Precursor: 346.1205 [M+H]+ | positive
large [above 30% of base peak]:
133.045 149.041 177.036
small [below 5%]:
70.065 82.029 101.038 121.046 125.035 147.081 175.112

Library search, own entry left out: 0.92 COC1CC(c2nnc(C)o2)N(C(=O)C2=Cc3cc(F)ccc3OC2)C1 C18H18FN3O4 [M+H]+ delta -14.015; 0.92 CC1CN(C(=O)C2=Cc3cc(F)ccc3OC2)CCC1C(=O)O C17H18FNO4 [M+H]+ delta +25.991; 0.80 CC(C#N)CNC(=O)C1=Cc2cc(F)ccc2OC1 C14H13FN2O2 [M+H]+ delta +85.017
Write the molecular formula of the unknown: C17H16FN3O4
Parent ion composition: C17H17FN3O4+
What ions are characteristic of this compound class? 70.065 = pyrrolinium (proline/pyrrolidine immonium)
Rings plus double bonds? 11
Putative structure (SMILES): Cc1noc(C2CC(O)CN2C(=O)C2=Cc3cc(F)ccc3OC2)n1
Instrument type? Bruker timsTOF Pro 2
Collision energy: 40 eV
Collision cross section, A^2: 180.0
